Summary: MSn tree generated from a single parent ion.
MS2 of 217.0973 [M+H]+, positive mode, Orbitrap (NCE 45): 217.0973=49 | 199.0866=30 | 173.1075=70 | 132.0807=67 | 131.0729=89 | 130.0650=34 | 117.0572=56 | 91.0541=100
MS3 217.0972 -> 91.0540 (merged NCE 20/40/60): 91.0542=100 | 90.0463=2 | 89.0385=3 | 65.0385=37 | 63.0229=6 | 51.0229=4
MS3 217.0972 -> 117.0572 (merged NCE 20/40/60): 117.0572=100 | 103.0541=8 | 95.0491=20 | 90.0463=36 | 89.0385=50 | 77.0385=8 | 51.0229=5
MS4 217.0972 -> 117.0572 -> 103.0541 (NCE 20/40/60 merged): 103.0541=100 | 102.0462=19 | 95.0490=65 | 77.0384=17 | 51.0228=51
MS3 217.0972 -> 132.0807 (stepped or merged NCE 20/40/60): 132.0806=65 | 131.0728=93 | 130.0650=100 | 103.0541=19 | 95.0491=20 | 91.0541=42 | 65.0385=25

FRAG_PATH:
C12H13N2O2+ -(C5H6N2O2)-> C7H7+
Question: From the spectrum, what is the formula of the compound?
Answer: C12H12N2O2
Question: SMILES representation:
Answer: Cc1ccccc1-n1ncc(C(=O)O)c1C
